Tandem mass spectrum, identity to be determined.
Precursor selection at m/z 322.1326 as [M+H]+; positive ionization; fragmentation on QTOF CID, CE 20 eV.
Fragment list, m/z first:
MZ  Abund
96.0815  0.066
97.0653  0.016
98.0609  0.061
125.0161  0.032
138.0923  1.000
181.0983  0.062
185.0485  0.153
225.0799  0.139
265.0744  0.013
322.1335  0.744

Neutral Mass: 321.1244
Precursor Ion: C16H21ClN3O2+
Fragments: 225.0799 C11H14ClN2O+, 185.0485 C8H10ClN2O+, 138.0923 C8H12NO+, 98.0609 C5H8NO+, 96.0815 C6H10N+
Diagnostic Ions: 125.0161 = chlorobenzyl
Formula: C16H20ClN3O2
Smiles: c1ccc(Cl)cc1CNC(=O)NC(CC)c1c(C)noc1C
